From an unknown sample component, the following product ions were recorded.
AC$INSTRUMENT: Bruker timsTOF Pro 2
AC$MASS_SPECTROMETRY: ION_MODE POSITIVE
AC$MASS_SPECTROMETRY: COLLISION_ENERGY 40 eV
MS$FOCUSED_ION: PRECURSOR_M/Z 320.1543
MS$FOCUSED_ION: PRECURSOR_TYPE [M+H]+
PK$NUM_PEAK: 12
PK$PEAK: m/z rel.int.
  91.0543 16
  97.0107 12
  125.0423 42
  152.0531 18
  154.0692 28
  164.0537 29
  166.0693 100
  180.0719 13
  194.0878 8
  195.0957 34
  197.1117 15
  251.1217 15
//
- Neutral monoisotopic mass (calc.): 319.1467
- Precursor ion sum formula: C15H22N5OS+
- Which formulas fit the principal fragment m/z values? 195.0957 C10H15N2S+; 166.0693 C9H12NS+; 125.0423 C7H9S+
- Interpret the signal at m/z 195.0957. C10H15N2S+
- Which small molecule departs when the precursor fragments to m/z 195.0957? C5H7N3O
- Neutral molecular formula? C15H21N5OS
- How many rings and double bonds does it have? 8
- What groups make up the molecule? amide; thiazole
- 2D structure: Cc1nc2c(s1)CCCC2CN(C)C(=O)C(C)n1cncn1
